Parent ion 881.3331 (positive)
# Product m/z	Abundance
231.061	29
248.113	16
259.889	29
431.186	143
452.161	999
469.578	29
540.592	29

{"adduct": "[2M+Na]+", "neutral_mass": "429.1722", "formula": "C22H27N3O4S", "fragments": "452.161 C22H27N3NaO4S+", "instrument": "Bruker timsTOF Pro 2", "collision_energy": "40 eV", "ccs": "280.5"}
